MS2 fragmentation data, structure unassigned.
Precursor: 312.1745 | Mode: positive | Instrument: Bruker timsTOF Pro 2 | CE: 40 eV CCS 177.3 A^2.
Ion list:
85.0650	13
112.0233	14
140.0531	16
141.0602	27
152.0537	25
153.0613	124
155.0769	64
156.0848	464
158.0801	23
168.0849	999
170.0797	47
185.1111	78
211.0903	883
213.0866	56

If [M+H]+ is correct, the neutral compound is 312.1745 - 1.0073 = 311.1672 Da.
24 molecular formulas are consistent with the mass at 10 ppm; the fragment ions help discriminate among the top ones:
C15H25N3O2S +1.5 ppm, 94%
C8H22FN9OS +6.5 ppm, 94%
C13H24F3N3S +9.4 ppm, 62%
Equal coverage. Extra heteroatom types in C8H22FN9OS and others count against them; C15H25N3O2S stands (+1.5 ppm, RDBE 5).
Peak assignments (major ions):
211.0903 C10H15N2OS+, loss of C5H11NO
185.1111 C9H17N2S+, loss of C6H9NO2
168.0849 C9H14NS+, loss of C6H12N2O2
156.0848 C8H14NS+, loss of C7H12N2O2
155.0769 C8H13NS+, loss of C7H13N2O2
153.0613 C8H11NS+, loss of C7H15N2O2
Proposed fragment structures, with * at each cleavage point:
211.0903 *C(=O)NCCc1nc(C(C)(C)C)cs1
185.1111 *NCCc1nc(C(C)(C)C)cs1
168.0849 *CCc1nc(C(C)(C)C)cs1
156.0848 *Cc1nc(C(C)(C)C)cs1
Identified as 3-[2-(4-tert-butyl-1,3-thiazol-2-yl)ethyl]-1-(oxan-4-yl)urea (C15H25N3O2S); SMILES: CC(C)(C)c1csc(CCNC(=O)NC2CCOCC2)n1
Remember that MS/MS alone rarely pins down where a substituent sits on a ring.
